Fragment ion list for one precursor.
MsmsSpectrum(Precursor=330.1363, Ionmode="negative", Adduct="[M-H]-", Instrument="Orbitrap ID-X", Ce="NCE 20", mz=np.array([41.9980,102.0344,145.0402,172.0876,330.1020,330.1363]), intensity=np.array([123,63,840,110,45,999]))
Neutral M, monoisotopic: 331.1433
Which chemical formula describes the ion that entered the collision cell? C19H16N5O-
Which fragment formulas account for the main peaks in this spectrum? 172.0876 C10H10N3-, 145.0402 C8H5N2O-, 102.0344 C7H4N-, 41.9980 CNO-
What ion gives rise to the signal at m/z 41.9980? CNO-
What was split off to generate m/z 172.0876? C9H6N2O
Are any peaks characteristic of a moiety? 41.9980 = cyanate
Deduce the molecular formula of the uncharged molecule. C19H17N5O
Rings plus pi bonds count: 14
Functional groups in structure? amide, nitrile, benzene ring
Connectivity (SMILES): Cn1c(CCNC(=O)c2cccc(C#N)c2)nnc1-c1ccccc1
